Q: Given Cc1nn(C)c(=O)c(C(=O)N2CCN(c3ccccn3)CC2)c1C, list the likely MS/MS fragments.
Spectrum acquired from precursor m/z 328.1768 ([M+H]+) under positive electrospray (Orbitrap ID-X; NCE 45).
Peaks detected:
108.0444 (4), 121.0761 (12), 136.0394 (10), 154.0499 (17), 164.0820 (13), 164.1184 (11), 165.0661 (2), 183.0766 (100), 208.1084 (17)
